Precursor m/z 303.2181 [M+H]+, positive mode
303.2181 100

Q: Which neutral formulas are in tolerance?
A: C17H26N4O (+0.5 ppm), C14H27FN4O2 (-3.2 ppm), C12H26F4N4 (+4.8 ppm), C15H31N2O2P (-4.9 ppm), C16H30O5 (+5.0 ppm); 6 CHNOPSFCl formulas within 5 ppm
Q: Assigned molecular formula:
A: C17H26N4O
Q: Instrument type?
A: Orbitrap ID-X
Q: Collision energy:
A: NCE 20
